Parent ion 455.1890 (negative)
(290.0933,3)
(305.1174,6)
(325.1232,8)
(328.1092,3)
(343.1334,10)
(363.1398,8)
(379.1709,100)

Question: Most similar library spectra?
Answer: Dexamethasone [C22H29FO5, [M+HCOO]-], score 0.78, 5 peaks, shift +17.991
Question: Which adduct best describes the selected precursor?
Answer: [M+HCOO]-
Question: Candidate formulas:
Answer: C17H34N2O5S2 (-0.3 ppm), C22H28F2O5 (+0.8 ppm), C15H28F2N6O3S (-0.9 ppm); 56 CHNOPSFCl formulas within 5 ppm
Question: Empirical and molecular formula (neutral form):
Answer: C22H28F2O5
Question: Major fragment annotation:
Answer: 379.1709 C21H25F2O4-
Question: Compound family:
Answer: Lipids and lipid-like molecules > Steroids and steroid derivatives > Hydroxysteroids
Question: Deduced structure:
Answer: CC1CC2C3CC(F)C4=CC(=O)C=CC4(C)C3(F)C(O)CC2(C)C1(O)C(=O)CO
Question: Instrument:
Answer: Orbitrap ID-X
Question: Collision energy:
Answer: NCE 30%
